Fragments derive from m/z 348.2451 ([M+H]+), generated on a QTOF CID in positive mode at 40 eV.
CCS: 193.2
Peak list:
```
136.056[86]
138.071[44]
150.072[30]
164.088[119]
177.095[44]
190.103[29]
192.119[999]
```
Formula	C20H30FN3O
Smiles	C1CC(NC2CCCN(c3cc(C)ccc3F)C2)CCC1NC(C)=O
